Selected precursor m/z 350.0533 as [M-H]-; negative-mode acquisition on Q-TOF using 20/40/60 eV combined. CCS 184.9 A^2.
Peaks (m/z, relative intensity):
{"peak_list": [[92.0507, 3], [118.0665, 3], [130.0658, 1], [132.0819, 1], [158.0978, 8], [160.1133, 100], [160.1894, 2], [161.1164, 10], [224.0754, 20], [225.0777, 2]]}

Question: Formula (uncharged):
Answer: C16H17NO4S2
Question: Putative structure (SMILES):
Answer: O=C(O)c1csc(S(=O)(=O)N(CC2CCC2)c2ccccc2)c1
